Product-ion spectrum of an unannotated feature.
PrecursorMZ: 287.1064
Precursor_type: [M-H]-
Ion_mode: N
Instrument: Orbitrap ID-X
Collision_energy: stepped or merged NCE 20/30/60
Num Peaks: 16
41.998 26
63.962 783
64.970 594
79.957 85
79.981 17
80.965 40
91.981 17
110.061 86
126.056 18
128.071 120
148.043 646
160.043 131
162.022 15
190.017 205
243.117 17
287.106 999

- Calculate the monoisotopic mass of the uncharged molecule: 288.1144
- Annotated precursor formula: C12H19N2O4S-
- Formula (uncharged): C12H20N2O4S
- Number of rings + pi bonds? 4
- Best-matching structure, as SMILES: O=S(=O)(N(CC=C)CC=C)N1CCC(C(=O)O)CC1
- Identify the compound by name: 1-[bis(prop-2-en-1-yl)sulfamoyl]piperidine-4-carboxylic acid
